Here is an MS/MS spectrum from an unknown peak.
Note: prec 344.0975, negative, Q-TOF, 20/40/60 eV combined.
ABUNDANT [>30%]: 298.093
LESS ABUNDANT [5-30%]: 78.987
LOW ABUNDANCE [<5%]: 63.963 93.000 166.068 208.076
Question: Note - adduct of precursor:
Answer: [M+HCOO]-
Question: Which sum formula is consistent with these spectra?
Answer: C14H18FNO3S
Question: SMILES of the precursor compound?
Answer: O=C(CCc1cccc(F)c1)NC1CCCS(=O)(=O)C1
